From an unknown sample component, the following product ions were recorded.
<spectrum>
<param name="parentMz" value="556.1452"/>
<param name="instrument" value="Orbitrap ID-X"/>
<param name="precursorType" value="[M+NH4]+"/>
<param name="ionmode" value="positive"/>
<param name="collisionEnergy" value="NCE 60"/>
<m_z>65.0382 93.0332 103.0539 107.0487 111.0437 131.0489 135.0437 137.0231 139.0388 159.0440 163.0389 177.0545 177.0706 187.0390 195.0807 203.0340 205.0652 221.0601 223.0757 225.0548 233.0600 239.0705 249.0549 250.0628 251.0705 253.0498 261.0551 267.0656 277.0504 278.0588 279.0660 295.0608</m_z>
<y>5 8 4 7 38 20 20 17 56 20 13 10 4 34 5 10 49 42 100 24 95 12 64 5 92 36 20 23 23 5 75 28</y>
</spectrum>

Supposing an [M+NH4]+ ion, M works out to 556.1452 - 18.0338 = 538.1114 Da.
356 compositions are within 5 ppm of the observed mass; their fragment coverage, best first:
C30H25Cl2FO4 0.0 ppm, 100%
C22H19N8O7P -0.1 ppm, 100%
C23H18F4N4O7 +0.4 ppm, 100%
C27H22O12 +0.5 ppm, 100%
Coverage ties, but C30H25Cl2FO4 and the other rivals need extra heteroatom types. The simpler C27H22O12 is right (+0.5 ppm; RDBE 17).
The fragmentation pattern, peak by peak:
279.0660 C17H11O4+, loss of C10H15NO8
251.0705 C16H11O3+, loss of C11H15NO9
249.0549 C16H9O3+, loss of C11H17NO9
233.0600 C16H9O2+, loss of C11H17NO10
223.0757 C15H11O2+, loss of C12H15NO10
221.0601 C15H9O2+, loss of C12H17NO10
139.0388 C7H7O3+, loss of C20H19NO9
Substructure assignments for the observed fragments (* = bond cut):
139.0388 *OC(*)c1ccc(O)c(O)c1
The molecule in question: Lithospermic acid (C27H22O12), SMILES O=C(C=Cc1ccc(O)c2c1C(C(=O)O)C(c1ccc(O)c(O)c1)O2)OC(Cc1ccc(O)c(O)c1)C(=O)O.
Biosynthetic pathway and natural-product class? Shikimates and Phenylpropanoids; Lignans; Neolignans
From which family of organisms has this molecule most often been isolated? Lamiaceae
